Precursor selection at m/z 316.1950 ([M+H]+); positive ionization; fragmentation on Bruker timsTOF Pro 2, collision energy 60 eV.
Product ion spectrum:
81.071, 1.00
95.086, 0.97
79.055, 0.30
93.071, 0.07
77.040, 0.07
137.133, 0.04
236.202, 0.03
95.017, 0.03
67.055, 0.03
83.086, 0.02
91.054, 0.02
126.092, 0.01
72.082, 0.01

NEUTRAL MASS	315.1868
FRAGMENTS	236.202 C15H26NO+; 137.133 C10H17+; 95.086 C7H11+; 95.017 C2H7O2S+; 93.071 C7H9+; 81.071 C6H9+; 79.055 C6H7+
FORMULA	C16H29NO3S
GROUPS	amide; sulfone
SMILES	C12CCCCC1C(C(=O)N(C)C(C)CS(C)(=O)=O)CCC2
